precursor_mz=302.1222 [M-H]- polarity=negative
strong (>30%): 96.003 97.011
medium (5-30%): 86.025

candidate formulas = C17H21NO2S (+0.6 ppm), C11H23F2NO4S (-7.0 ppm), C9H18ClN9O (-9.3 ppm); 32 CHNOPSFCl formulas within 10 ppm
formula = C17H21NO2S
fragments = 97.011 C5H5S-, 96.003 C5H4S-, 86.025 C3H4NO2-
smiles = c1cccc(C(C)C(C)(O)C(=O)NCCc2cccs2)c1
instrument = Bruker timsTOF Pro 2
collision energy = 60 eV
ccs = 175.8
